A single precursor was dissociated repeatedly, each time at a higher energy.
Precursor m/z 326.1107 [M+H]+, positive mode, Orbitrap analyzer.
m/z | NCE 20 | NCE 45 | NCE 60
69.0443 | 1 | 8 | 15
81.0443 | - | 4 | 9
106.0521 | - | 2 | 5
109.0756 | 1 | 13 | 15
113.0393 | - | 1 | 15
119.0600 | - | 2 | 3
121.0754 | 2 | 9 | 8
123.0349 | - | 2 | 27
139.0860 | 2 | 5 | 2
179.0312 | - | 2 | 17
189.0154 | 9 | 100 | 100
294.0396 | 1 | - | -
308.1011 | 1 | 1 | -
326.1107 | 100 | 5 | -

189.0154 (C8H4F3O2+) becomes the base peak at high energy, while 326.1107 (C15H15F3N3O2+) holds that role at low energy.
FRAGMENTS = 189.0154 C8H4F3O2+; 109.0756 C6H9N2+; 69.0443 C3H5N2+
FORMULA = C15H14F3N3O2
SMILES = O(c1cccc(C(=O)N2CC(Cn3ccnc3)C2)c1)C(F)(F)F
